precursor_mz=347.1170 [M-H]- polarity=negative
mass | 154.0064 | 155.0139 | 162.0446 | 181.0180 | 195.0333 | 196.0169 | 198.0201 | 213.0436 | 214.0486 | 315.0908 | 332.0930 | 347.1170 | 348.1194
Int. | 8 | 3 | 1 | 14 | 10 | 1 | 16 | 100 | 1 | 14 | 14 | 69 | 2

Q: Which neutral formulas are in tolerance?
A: C18H21ClN2O3 (+0.6 ppm), C17H21N2O4P (+1.1 ppm), C24H16N2O (-5.7 ppm), C11H24O12 (-7.2 ppm); 88 CHNOPSFCl formulas within 10 ppm
Q: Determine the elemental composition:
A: C18H21ClN2O3
Q: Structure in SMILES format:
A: COc1ccc(CCNC(=O)CNc2cc(Cl)ccc2OC)cc1
Q: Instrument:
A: Bruker timsTOF Pro 2
Q: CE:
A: 20 eV
Q: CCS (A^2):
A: 188.2
